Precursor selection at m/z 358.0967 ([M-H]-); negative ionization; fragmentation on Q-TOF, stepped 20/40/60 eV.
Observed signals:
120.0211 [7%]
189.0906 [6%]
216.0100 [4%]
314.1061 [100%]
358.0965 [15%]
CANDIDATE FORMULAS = C18H18ClN3O3 (+0.9 ppm), C16H22FNO3S2 (+4.1 ppm), C11H21NO12 (-6.7 ppm), C11H12F3N9O2 (-7.3 ppm); 91 CHNOPSFCl formulas within 10 ppm
FORMULA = C18H18ClN3O3
PRECURSOR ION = C18H17ClN3O3-
FRAGMENTS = 314.1061 C17H17ClN3O-, 120.0211 C5H2N3O-
SMILES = O=C(O)c1cnc(C(=O)N(Cc2ccccc2Cl)C2CCCC2)cn1
